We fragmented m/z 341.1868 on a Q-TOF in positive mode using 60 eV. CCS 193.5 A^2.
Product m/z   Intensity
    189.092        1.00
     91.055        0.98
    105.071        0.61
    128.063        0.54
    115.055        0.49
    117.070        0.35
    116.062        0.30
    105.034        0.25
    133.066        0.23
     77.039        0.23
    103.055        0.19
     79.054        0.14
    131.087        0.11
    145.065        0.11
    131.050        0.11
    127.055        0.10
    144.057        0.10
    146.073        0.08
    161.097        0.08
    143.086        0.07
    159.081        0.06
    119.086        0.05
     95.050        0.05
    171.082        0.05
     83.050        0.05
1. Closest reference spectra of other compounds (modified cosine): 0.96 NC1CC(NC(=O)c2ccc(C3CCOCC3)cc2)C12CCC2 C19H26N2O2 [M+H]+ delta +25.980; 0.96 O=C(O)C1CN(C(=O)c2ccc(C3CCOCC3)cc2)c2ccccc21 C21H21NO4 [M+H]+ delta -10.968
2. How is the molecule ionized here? [M+H]+
3. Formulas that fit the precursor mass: C15H27F3N2OS (-0.3 ppm), C17H25FN2O4 (-0.9 ppm), C20H24N2O3 (+2.4 ppm), C18H21FN6 (-4.8 ppm), C17H28N2O3S (-7.5 ppm); 41 CHNOPSFCl formulas within 10 ppm
4. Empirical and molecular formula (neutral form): C20H24N2O3
5. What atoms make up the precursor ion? C20H25N2O3+
6. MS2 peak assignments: 189.092 C12H13O2+; 105.071 C8H9+; 91.055 C7H7+
7. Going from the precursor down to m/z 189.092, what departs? C8H12N2O
8. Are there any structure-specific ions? 105.034 = benzoyl, 91.055 = benzyl/tropylium, 77.039 = phenyl
9. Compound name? 4-(oxan-4-yl)-N-[(4,5,6,7-tetrahydro-1,2-benzoxazol-3-yl)methyl]benzamide
10. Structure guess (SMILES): O=C(NCc1noc2c1CCCC2)c1ccc(C2CCOCC2)cc1
